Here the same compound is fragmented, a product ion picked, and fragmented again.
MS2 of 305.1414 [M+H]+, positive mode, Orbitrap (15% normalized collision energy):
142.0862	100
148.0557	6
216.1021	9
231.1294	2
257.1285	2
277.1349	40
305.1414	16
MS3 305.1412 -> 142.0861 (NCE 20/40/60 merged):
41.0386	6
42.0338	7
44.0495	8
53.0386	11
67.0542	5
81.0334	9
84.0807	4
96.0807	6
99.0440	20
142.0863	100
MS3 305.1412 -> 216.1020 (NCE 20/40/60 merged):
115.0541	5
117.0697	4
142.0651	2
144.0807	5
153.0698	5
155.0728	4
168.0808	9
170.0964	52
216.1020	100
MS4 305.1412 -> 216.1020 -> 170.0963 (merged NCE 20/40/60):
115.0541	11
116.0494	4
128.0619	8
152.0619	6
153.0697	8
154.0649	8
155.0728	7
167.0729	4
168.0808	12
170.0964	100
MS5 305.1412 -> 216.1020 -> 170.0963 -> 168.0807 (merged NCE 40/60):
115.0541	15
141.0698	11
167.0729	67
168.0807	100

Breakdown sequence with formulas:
C15H18FN4O2+ -(C8H6FN3)-> C7H12NO2+
FORMULA: C15H17FN4O2
CLASS: Triazoles
SMILES: O=C(O)C1CCN(Cc2cnnn2-c2ccccc2F)CC1
